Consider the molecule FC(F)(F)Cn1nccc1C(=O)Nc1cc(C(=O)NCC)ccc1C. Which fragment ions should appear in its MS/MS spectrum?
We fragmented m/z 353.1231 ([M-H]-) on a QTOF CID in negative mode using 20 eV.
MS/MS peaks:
313.111|100 [C16H14FN4O2-]
293.105|34 [C16H13N4O2-]
152.027|16 [C6H3FN3O-]
222.068|10
353.123|7 [C16H16F3N4O2-]
203.083|2 [C11H11N2O2-]
CCS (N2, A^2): 180.9
